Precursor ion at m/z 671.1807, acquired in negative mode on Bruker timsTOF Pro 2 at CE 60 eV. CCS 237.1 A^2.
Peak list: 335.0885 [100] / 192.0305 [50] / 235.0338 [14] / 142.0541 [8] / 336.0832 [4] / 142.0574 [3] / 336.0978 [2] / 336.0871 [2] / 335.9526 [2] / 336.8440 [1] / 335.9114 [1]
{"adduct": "[2M-H]-", "formula": "C16H17FN2O3S", "smiles": "CC(C)(CNC(=O)c1cnc(Cc2ccc(F)cc2)s1)C(=O)O"}
